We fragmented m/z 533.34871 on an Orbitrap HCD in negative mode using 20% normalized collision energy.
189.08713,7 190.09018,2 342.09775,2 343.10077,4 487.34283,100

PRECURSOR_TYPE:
[M+HCOO]-
What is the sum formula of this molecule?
C30H48O5
Identify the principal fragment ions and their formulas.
487.34283 C30H47O5-
Natural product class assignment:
Terpenoids; Triterpenoids
2D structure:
CC1(C)CCC2(C(=O)O)CCC3(C)C(=CCC4C5(C)CC(O)C(O)C(C)(CO)C5CCC43C)C2C1
Literature-reported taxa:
Terminalia arjuna, Terminalia alata, among others
